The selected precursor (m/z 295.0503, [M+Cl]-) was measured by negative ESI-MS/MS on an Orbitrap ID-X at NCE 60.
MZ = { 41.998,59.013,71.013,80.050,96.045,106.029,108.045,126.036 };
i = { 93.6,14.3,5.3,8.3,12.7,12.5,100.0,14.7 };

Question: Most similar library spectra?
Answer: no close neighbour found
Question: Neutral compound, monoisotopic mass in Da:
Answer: 260.0808
Question: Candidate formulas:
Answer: C10H13FN2O5 (+0.2 ppm), C6H18ClN4O3P (+1.5 ppm), C13H12N2O4 (+4.6 ppm); 15 CHNOPSFCl formulas within 5 ppm
Question: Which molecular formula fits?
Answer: C10H13FN2O5
Question: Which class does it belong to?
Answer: Pyrimidine 2-deoxyribonucleosides
Question: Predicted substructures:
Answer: alcohol, pyrimidine
Question: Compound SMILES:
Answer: CC1(F)C(O)C(CO)OC1n1ccc(=O)[nH]c1=O
